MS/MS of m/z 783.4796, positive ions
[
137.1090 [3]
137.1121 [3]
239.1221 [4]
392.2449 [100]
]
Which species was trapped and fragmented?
[2M+H]+
Formula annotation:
C23H29N5O
Identify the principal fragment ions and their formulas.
392.2449 C23H30N5O+
Structural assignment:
Cc1nn(C)c(C)c1CCNC(=O)c1nn(-c2ccccc2)c2c1CCCCC2
Instrument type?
Bruker timsTOF Pro 2
Which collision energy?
40 eV
Collision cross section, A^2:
284.2
